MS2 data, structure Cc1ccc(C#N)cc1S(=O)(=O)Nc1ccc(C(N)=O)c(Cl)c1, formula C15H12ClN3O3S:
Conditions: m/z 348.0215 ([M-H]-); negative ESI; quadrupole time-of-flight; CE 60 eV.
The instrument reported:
90.0355; 4 C6H4N-
114.0344; 10
115.0422; 2
116.0505; 4 C8H6N-
118.0293; 6 C7H4NO-
131.0375; 11
132.0450; 8
132.9990; 6 C7H3NS-
133.0409; 8 C7H5N2O-
134.0069; 100 C7H4NS-
150.0014; 5 C7H4NOS-
162.0024; 46 C8H4NOS-
169.0174; 8 C7H6ClN2O-
204.0688; 3
205.0764; 4
229.0653; 4
230.0709; 2
